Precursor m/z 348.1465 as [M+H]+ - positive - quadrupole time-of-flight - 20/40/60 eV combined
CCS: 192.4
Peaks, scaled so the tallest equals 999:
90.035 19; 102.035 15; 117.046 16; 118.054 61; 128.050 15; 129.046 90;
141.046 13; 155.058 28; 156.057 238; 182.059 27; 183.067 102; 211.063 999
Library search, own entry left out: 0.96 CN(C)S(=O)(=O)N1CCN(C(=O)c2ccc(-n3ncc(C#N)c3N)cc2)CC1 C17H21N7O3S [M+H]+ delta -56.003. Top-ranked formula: C19H17N5O2. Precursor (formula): C19H18N5O2+. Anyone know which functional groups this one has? amide, methoxy, nitrile, benzene ring, pyrazole. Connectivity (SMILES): COc1ccc(C)cc1NC(=O)c1ccc(-n2ncc(C#N)c2N)cc1. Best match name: 4-(5-amino-4-cyano-1H-pyrazol-1-yl)-N-(2-methoxy-5-methylphenyl)benzamide.
